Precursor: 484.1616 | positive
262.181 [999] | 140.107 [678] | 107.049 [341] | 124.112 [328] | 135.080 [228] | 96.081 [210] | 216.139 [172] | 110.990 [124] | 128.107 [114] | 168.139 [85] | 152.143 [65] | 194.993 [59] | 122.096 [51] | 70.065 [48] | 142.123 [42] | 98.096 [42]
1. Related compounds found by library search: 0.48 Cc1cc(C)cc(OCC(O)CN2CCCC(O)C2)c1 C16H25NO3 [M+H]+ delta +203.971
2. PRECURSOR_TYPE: [M]+
3. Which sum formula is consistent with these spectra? C26H30NO4S2+
4. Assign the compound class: Organoheterocyclic compounds > Quinuclidines
5. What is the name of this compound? Aclidinium
6. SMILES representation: O=C(OC1C[N+]2(CCCOc3ccccc3)CCC1CC2)C(O)(c1cccs1)c1cccs1
7. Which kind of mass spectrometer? Orbitrap ID-X
8. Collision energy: NCE 60%
